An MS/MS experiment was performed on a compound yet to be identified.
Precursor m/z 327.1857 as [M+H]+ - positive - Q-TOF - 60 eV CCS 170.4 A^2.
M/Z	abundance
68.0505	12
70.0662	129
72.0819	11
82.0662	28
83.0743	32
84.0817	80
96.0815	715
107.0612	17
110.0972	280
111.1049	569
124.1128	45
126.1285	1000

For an [M+H]+ ion, the uncharged species has mass 327.1857 - 1.0073 = 326.1784 Da.
Elemental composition C15H26N4O2S (+2.4 ppm, RDBE 5), picked from 31 formulas within 10 ppm.
Sub-formulas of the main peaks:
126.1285 C8H16N+, loss of C7H11N3O2S
124.1128 C8H14N+, loss of C7H13N3O2S
111.1049 C7H13N+, loss of C8H14N3O2S
110.0972 C7H12N+, loss of C8H15N3O2S
96.0815 C6H10N+, loss of C9H17N3O2S
84.0817 C5H10N+, loss of C10H17N3O2S
83.0743 C5H9N+, loss of C10H18N3O2S
70.0662 C4H8N+, loss of C11H19N3O2S; pyrrolinium (proline/pyrrolidine immonium)
Suggested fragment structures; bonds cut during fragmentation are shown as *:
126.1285 *C(C)(C)CN1CCCC1
124.1128 *C(C)(C)CN1CCCC1
84.0817 *CN1CCCC1
83.0743 *CN1CCCC1
Name: N-methyl-N-[2-methyl-1-(pyrrolidin-1-yl)propan-2-yl]-5H,6H,7H-pyrrolo[1,2-a]imidazole-3-sulfonamide; Formula: C15H26N4O2S; SMILES: CN(C(C)(C)CN1CCCC1)S(=O)(=O)c1cnc2n1CCC2
